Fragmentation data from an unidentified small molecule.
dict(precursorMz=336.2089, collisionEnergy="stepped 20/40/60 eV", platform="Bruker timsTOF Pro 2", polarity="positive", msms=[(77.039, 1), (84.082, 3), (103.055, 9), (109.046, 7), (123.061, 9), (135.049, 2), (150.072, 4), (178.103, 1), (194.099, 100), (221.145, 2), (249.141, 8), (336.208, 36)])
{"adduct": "[M+H]+", "fragments": "249.141 C14H18FN2O+; 194.099 C11H13FNO+; 150.072 C9H9FN+; 109.046 C7H6F+; 84.082 C5H10N+", "neutral_losses": "C4H9NO (morpholine) to 249.141", "diagnostic_ions": "109.046 = fluorobenzyl, 84.082 = tetrahydropyridinium (piperidine type)", "formula": "C18H26FN3O2", "groups": "amide, secondary amine, tertiary amine, benzene ring, piperidine, morpholine, aryl fluoride", "smiles": "CNC1CCCN(C(=O)C(c2ccccc2F)N2CCOCC2)C1", "name": "2-(2-fluorophenyl)-1-[3-(methylamino)piperidin-1-yl]-2-(morpholin-4-yl)ethan-1-one"}
